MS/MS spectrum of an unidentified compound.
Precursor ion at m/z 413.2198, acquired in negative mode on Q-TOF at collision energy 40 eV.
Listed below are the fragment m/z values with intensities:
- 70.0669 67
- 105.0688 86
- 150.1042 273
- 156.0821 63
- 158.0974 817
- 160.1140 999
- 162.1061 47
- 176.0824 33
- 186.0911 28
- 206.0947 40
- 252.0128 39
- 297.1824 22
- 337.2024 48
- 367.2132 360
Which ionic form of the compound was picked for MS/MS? [M+HCOO]-. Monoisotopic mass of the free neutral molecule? 368.2212. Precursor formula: C22H29N4O4-. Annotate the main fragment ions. 367.2132 C21H27N4O2-, 337.2024 C20H25N4O-, 206.0947 C10H12N3O2-, 160.1140 C11H14N-, 158.0974 C11H12N-, 156.0821 C11H10N-, 150.1042 C8H12N3-, 70.0669 C4H8N-. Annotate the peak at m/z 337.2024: C20H25N4O-. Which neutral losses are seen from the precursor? CH2O2 (formic acid from the adduct) to 367.2132. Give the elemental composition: C21H28N4O2. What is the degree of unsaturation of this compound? 10. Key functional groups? urea, benzene ring, pyrazole. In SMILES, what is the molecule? CCC1Cc2ccccc2CN1C(=O)NC1CCOC(c2ccnn2C)C1. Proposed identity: 3-ethyl-N-[2-(1-methyl-1H-pyrazol-5-yl)oxan-4-yl]-1,2,3,4-tetrahydroisoquinoline-2-carboxamide.
